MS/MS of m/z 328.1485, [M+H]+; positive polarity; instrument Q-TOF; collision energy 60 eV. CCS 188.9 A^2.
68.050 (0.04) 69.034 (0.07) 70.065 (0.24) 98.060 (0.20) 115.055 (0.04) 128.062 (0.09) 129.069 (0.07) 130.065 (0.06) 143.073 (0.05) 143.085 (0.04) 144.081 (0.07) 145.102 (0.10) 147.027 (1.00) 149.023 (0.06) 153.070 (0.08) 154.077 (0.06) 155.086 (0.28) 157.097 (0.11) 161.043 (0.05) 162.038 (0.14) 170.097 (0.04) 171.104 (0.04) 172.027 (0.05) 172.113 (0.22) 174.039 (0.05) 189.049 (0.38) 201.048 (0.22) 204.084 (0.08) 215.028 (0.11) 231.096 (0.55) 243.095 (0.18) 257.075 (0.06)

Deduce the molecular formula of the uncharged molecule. C18H21N3OS
Which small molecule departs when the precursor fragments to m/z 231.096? C5H7NO
Informative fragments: 70.065 = pyrrolinium (proline/pyrrolidine immonium)
Which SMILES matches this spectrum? C1CCCc2cc(-c3csc(NC(=O)C4CCNC4)n3)ccc21
